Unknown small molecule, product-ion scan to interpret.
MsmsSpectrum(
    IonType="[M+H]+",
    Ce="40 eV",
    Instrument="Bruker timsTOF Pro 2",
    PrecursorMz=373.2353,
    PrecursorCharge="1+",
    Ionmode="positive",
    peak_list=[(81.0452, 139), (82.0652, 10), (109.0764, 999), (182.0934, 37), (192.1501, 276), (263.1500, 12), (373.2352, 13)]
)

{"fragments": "192.1501 C11H18N3+; 109.0764 C6H9N2+; 81.0452 C4H5N2+", "formula": "C19H28N6O2", "rdbe": "9", "groups": "tertiary amine; aniline nitrogen; piperidine; morpholine; pyrazole", "smiles": "CCn1nccc1CN1CCCC(n2ncc(N3CCOCC3)cc2=O)C1"}
